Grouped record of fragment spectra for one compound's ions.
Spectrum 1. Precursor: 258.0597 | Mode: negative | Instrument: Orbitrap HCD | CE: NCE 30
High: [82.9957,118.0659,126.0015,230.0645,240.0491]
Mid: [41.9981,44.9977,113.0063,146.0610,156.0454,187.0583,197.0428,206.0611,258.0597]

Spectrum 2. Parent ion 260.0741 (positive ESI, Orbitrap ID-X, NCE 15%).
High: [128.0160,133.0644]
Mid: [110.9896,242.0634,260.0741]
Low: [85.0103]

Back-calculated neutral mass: 259.0670 from 258.0597 as [M-H]-, 259.0668 from 260.0741 as [M+H]+.
FORMULA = C14H13NO2S
FRAGMENTS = from the [M-H]- precursor, 240.0491 C14H10NOS-, 230.0645 C13H12NOS-, 126.0015 C5H4NOS-, 118.0659 C8H8N-, 82.9957 C4H3S-
SMILES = O=C(NC1c2ccccc2CC1O)c1ccsc1
